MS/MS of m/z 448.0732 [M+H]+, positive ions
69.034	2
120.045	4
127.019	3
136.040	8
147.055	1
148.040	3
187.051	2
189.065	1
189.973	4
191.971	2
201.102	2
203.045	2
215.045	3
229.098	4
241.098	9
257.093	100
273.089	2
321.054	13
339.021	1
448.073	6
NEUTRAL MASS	447.0656
CANDIDATE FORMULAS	C19H24ClFNO2PS2 (+0.1 ppm), C20H18ClN3O5S (+0.8 ppm), C13H24Cl2N5O4PS (-1.0 ppm), C15H24Cl2F5NS2 (+2.7 ppm), C15H24Cl2NO8P (+9.5 ppm); 334 CHNOPSFCl formulas within 10 ppm
FORMULA	C20H18ClN3O5S
FRAGMENTS	321.054 C14H13N2O5S+, 257.093 C14H13N2O3+, 241.098 C14H13N2O2+, 229.098 C13H13N2O2+, 189.973 C6H5ClNO2S+, 136.040 C7H6NO2+, 120.045 C7H6NO+
NAME	N-{3-[(2-chlorophenyl)sulfamoyl]-4-methoxyphenyl}-5-cyclopropyl-1,2-oxazole-3-carboxamide
SMILES	COc1ccc(NC(=O)c2cc(C3CC3)on2)cc1S(=O)(=O)Nc1ccccc1Cl
INSTRUMENT	Bruker timsTOF Pro 2
COLLISION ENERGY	20 eV
CCS	213.1
